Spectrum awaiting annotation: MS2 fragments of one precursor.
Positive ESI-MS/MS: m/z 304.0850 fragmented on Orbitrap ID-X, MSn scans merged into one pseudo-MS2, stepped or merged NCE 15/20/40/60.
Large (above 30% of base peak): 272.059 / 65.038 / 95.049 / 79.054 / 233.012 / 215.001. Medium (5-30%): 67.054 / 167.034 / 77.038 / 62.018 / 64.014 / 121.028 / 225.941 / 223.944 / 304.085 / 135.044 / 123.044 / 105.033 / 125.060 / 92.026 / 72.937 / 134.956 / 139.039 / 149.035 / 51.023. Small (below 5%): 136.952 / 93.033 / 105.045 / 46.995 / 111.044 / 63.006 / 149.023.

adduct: [M+H]+
neutral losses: CH4O (methanol) to 272.059
formula: C12H17NO6S
groups: carboxylic acid, methoxy, sulfonamide, benzene ring
smiles: COCCN(C)S(=O)(=O)c1ccc(C(=O)O)cc1OC
